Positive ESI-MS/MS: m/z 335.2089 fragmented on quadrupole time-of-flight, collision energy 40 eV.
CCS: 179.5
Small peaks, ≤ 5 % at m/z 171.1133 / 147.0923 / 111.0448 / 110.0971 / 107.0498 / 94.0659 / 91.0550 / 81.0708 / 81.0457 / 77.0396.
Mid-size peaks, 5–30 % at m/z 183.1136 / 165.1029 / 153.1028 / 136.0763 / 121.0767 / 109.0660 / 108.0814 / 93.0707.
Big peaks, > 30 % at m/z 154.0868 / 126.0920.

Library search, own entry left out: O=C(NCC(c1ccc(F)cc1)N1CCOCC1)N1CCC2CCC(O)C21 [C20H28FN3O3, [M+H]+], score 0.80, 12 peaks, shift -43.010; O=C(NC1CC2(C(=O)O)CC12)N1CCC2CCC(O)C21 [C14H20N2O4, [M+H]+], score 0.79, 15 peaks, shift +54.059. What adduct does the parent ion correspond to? [M+H]+. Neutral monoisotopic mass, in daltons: 334.2005. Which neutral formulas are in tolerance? C17H26N4O3 (+3.4 ppm), C17H34O2S2 (+4.8 ppm), C22H26N2O (-8.6 ppm); 20 CHNOPSFCl formulas within 10 ppm. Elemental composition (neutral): C17H26N4O3. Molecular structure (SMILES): O=C(NCC1CCCOC1c1cn[nH]c1)N1CCC2CCC(O)C21.
